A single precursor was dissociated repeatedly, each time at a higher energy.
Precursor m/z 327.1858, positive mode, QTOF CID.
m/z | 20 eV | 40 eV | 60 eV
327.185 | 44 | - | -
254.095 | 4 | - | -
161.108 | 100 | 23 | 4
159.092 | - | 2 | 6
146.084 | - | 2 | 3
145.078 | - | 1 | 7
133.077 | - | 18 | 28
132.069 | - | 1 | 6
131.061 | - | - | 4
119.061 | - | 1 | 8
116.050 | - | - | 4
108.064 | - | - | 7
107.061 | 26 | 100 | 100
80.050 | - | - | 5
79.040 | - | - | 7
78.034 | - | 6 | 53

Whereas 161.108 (C10H13N2+) is the most intense fragment under gentle conditions, 107.061 (C6H7N2+) prevails under harsh ones.
State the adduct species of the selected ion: [M+H]+
Can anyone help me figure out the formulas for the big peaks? 161.108 C10H13N2+, 133.077 C8H9N2+, 107.061 C6H7N2+, 78.034 C5H4N+
Formula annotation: C15H26N4O2S
Proposed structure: CCN(CC)S(=O)(=O)N(C)C1CCN(c2ccccn2)CC1
